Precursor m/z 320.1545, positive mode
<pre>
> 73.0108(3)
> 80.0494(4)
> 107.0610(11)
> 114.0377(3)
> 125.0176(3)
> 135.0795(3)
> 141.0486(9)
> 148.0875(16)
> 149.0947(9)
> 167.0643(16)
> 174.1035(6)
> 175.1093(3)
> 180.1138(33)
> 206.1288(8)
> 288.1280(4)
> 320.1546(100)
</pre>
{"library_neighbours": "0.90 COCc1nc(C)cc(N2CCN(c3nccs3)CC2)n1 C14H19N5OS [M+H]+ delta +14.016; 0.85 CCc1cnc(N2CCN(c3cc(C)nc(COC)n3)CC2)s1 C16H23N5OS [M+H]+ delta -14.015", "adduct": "[M+H]+", "formula": "C15H21N5OS", "fragments": "180.1138 C9H14N3O+, 167.0643 C8H11N2S+, 148.0875 C8H10N3+, 141.0486 C6H9N2S+, 107.0610 C6H7N2+", "smiles": "COCc1nc(C)cc(N2CCN(c3nc(C)cs3)CC2)n1", "instrument": "Bruker timsTOF Pro 2", "collision_energy": "stepped 20/40/60 eV", "ccs": "181.5"}
